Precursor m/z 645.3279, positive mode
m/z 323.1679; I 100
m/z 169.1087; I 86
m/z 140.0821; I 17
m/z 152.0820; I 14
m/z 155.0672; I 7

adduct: [2M+H]+
formula: C16H20F2N4O
smiles: CC(C)(NCc1nnc2n1CCOCC2)c1ccc(F)c(F)c1
instrument: Bruker timsTOF Pro 2
collision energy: 20/40/60 eV combined
ccs: 235.7
